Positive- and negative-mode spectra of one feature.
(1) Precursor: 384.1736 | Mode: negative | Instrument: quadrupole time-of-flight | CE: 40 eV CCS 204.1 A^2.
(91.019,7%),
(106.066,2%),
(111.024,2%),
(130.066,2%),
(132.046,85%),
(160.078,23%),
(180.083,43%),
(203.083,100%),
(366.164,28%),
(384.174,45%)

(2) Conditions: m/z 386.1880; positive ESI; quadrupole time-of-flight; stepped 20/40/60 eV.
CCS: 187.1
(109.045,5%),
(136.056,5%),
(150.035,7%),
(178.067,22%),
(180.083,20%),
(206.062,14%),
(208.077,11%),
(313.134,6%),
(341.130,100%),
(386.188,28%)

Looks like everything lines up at 385.1809 from 384.1736 as [M-H]-; 385.1807 from 386.1880 as [M+H]+ neutral.
{"formula": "C21H24FN3O3", "fragments": "from the [M+H]+ precursor, 341.130 C19H18FN2O3+; 208.077 C11H11FNO2+; 206.062 C11H9FNO2+; 180.083 C10H11FNO+; 178.067 C10H9FNO+", "smiles": "C(=O)(NCC)c1ccc(C)c(NC(=O)c2cc(F)cc(N3CCOCC3)c2)c1", "name": "N-[5-(ethylcarbamoyl)-2-methylphenyl]-3-fluoro-5-(morpholin-4-yl)benzamide"}
